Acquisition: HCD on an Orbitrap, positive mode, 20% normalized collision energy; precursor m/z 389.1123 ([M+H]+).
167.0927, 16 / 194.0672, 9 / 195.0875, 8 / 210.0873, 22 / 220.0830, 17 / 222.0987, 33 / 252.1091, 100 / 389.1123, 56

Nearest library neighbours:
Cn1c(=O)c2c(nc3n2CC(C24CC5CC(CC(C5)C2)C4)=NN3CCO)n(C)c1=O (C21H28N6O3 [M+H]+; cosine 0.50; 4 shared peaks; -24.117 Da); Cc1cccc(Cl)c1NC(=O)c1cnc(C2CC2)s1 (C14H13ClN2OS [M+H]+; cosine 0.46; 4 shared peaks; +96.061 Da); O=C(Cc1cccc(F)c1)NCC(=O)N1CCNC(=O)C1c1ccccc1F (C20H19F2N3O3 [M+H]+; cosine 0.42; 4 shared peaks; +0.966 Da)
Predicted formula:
C17H17ClN6O3
What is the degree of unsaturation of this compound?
12
Report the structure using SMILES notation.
COCCn1c2c(=O)n(C)c(=O)n(C)c2n2c(-c3ccc(Cl)cc3)nnc12
